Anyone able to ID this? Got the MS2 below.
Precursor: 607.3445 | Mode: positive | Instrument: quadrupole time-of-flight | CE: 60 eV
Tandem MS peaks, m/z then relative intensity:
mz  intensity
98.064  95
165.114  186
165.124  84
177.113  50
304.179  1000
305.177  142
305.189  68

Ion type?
[2M+H]+
Mass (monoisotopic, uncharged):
303.1695
Interpreted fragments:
177.113 C9H13N4+, 165.114 C8H13N4+
State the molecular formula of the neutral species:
C15H21N5O2
Molecular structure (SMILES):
CC(=O)N1CCC(C(=O)Nc2cncnc2N2CCCC2)C1
